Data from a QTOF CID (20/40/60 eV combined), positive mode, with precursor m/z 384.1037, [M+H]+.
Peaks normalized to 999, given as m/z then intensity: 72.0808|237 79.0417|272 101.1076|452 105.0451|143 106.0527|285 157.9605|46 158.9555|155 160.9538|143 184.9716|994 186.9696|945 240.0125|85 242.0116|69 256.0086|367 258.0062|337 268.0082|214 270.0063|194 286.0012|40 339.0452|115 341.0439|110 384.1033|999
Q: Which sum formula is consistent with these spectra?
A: C15H22BrN5O2
Q: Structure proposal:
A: CC1C(=O)N(CCN(C)C)CN1C(=O)C1(n2cc(Br)cn2)CC1
Q: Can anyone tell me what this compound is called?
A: 1-[1-(4-bromo-1H-pyrazol-1-yl)cyclopropanecarbonyl]-3-[2-(dimethylamino)ethyl]-5-methylimidazolidin-4-one
